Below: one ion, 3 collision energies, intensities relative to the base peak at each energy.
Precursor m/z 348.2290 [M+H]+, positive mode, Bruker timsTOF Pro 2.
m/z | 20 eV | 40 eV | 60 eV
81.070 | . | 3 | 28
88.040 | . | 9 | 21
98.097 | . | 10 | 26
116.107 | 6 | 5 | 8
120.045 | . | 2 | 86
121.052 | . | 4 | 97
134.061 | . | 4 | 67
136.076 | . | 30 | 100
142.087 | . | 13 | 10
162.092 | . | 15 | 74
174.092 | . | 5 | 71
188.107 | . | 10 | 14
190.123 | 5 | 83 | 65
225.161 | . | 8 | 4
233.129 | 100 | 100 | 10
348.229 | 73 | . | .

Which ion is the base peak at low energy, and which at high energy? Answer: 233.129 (C13H17N2O2+) and 136.076 (C8H10NO+), respectively.
1. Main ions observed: 233.129 C13H17N2O2+; 190.123 C12H16NO+; 188.107 C12H14NO+; 174.092 C11H12NO+; 162.092 C10H12NO+; 142.087 C7H12NO2+; 136.076 C8H10NO+; 134.061 C8H8NO+
2. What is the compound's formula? C19H29N3O3
3. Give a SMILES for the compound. OCC1CCCN(C(=O)NC2CCN(c3ccccc3OC)CC2)C1
